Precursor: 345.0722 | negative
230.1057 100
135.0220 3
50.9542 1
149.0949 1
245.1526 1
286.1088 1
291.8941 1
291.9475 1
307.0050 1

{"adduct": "[M-H]-", "formula": "C14H16F2N2O4S", "fragments": "230.1057 C13H14N2O2-", "groups": "amide; lactam; sulfone; benzene ring", "smiles": "CN1CCC(C(=O)Nc2cccc(S(=O)(=O)C(F)F)c2)CC1=O", "instrument": "Bruker timsTOF Pro 2", "collision_energy": "40 eV", "ccs": "196.9"}
